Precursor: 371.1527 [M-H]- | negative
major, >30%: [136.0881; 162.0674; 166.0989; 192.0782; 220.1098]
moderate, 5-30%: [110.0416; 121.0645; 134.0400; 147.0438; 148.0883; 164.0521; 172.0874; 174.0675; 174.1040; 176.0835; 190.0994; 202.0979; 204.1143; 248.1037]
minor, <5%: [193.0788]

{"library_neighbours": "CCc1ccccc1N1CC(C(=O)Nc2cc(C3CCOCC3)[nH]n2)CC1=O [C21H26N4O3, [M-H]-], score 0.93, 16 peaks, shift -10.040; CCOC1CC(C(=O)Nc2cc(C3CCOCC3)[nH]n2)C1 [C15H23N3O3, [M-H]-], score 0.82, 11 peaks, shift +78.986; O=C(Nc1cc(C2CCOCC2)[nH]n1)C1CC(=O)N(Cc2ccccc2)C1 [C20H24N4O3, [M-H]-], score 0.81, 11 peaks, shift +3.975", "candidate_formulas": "C10H23F2N8O3P (+0.3 ppm), C19H21FN4O3 (+0.6 ppm), C12H29N4O5PS (+0.9 ppm), C27H20N2 (-7.2 ppm); 82 CHNOPSFCl formulas within 10 ppm", "formula": "C19H21FN4O3", "rdbe": "11", "smiles": "O=C(Nc1cc(C2CCOCC2)[nH]n1)C1CC(=O)N(c2ccc(F)cc2)C1", "name": "1-(4-fluorophenyl)-N-[5-(oxan-4-yl)-1H-pyrazol-3-yl]-5-oxopyrrolidine-3-carboxamide", "instrument": "Bruker timsTOF Pro 2", "collision_energy": "60 eV", "ccs": "199.5"}
